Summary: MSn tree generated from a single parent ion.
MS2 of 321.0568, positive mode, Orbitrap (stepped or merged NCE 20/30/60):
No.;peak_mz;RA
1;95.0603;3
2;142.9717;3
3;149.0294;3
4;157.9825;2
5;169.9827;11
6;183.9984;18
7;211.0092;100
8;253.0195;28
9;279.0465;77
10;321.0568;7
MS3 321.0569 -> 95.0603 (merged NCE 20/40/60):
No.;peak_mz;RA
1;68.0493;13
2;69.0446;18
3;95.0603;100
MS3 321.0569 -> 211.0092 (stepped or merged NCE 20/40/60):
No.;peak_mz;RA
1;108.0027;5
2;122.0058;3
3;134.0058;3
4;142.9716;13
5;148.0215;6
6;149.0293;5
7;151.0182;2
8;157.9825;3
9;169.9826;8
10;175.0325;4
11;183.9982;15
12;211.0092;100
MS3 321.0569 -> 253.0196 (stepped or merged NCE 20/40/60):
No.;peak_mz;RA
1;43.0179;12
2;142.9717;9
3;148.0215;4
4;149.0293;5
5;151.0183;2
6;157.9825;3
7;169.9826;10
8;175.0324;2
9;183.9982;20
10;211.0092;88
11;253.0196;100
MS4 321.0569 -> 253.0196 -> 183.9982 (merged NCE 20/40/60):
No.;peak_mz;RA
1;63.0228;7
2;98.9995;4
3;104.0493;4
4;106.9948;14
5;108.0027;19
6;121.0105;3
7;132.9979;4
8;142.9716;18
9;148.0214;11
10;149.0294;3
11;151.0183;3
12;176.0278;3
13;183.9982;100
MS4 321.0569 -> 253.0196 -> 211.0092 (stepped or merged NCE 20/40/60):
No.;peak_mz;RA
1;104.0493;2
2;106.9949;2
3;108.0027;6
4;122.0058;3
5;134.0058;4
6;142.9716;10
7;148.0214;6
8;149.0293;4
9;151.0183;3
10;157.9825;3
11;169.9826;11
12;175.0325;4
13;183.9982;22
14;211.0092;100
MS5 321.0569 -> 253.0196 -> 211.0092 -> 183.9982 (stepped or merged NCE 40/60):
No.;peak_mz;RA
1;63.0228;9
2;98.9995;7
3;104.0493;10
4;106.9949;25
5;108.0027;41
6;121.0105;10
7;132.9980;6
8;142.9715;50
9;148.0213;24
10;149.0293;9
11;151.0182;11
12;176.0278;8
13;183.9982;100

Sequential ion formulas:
C14H14ClN4OS+ -(C9H7ClN2OS)-> C5H7N2+
C14H14ClN4OS+ -(C5H6N2O)-> C9H8ClN2S+
C14H14ClN4OS+ -(C3H4N2)-> C11H10ClN2OS+ -(C2H2O)-> C9H8ClN2S+ -(CHN)-> C8H7ClNS+
Q: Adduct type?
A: [M+H]+
Q: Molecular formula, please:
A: C14H13ClN4OS
Q: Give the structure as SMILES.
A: CC(=O)N(CCn1cccn1)c1nc2c(Cl)cccc2s1
